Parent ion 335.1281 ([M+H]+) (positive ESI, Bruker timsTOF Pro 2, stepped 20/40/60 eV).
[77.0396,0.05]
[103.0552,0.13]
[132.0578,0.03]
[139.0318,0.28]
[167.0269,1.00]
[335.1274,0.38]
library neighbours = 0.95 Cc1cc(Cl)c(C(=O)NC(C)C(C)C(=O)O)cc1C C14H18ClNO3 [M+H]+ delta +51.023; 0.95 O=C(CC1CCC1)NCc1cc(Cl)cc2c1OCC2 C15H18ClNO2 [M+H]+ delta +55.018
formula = C16H19ClN4O2
name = 1-[(5-chloro-2,3-dihydro-1-benzofuran-7-yl)methyl]-3-[(1H-1,2,3-triazol-1-yl)methyl]pyrrolidin-3-ol
smiles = C1CC(O)(Cn2ccnn2)CN1Cc1cc(Cl)cc2c1OCC2
